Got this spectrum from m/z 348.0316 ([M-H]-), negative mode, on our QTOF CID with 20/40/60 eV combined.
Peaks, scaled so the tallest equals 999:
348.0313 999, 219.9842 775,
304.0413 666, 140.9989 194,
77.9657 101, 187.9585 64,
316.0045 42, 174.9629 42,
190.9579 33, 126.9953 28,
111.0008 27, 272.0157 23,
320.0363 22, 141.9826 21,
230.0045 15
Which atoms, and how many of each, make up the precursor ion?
C13H15ClNO6S-
MolecularFormula:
C13H16ClNO6S
Structure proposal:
COc1ccc(Cl)cc1S(=O)(=O)N1CCCC(O)(C(=O)O)C1
